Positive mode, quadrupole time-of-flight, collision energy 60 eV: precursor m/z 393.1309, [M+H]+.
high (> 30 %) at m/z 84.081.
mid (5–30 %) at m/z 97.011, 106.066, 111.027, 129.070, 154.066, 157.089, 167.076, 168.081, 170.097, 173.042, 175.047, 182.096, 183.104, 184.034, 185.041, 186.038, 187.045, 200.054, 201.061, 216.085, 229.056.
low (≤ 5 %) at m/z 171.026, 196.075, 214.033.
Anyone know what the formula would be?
C19H24N2O3S2
Connectivity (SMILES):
Cc1ccc(S(=O)(=O)N2CCCCC2)cc1NC(=O)CCc1ccsc1
